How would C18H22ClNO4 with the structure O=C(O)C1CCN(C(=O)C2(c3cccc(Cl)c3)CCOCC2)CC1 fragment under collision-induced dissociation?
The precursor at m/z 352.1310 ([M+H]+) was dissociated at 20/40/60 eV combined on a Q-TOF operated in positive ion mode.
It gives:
m/e | intensity | Annotation
112.077 | 6 | C6H10NO+
125.016 | 38 | C7H6Cl+
129.071 | 14 | C10H9+
130.080 | 28 | C10H10+
137.016 | 8 | C8H6Cl+
139.032 | 14 | C8H8Cl+
142.079 | 12 | C11H10+
151.032 | 16 | C9H8Cl+
165.047 | 27 | C10H10Cl+
177.048 | 15 | C11H10Cl+
195.058 | 100 | C11H12ClO+
352.132 | 40 | C18H23ClNO4+
CCS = 176.8
